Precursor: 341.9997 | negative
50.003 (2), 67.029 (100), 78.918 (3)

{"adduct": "[M-H]-", "formula": "C14H10BrN5O", "smiles": "O=C(Nc1cccc(Br)c1)c1ccc(-n2ccnc2)nn1", "instrument": "Orbitrap ID-X", "collision_energy": "NCE 60%"}
